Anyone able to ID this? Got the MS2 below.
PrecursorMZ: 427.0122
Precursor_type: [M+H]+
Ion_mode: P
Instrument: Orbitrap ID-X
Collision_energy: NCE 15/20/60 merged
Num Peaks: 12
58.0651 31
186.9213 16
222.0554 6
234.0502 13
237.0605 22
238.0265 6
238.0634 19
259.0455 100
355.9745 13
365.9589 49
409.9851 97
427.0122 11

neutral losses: H3N (ammonia) to 409.9851
formula: C20H15BrN2O2S
groups: imide; primary amine; benzene ring; aryl bromide
smiles: NCCN1C(=O)c2cccc3c(Sc4ccc(Br)cc4)ccc(c23)C1=O
name: MCL-1/BCL-2-IN-2
